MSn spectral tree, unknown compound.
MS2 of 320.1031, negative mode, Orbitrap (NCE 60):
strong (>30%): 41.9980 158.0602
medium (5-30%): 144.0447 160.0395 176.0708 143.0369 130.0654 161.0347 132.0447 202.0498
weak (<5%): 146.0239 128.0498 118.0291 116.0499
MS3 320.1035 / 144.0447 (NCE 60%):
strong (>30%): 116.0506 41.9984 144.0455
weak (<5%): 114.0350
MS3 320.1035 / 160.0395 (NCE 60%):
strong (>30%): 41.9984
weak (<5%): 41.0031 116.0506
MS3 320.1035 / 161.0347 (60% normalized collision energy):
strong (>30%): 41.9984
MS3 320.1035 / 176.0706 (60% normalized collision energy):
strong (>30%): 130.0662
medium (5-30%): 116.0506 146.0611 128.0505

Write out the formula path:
C18H14N3O3-, minus C9H8N2O2 gives C9H6NO-
C18H14N3O3-, minus C10H9NO gives C8H5N2O2-
- Which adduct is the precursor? [M-H]-
- Top-ranked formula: C18H15N3O3
- In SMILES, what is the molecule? O=C(N)c1ccc(NC(=O)c2cc(=O)n(C)c3ccccc23)cc1
- Can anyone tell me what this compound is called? N-(4-carbamoylphenyl)-1-methyl-2-oxo-1,2-dihydroquinoline-4-carboxamide
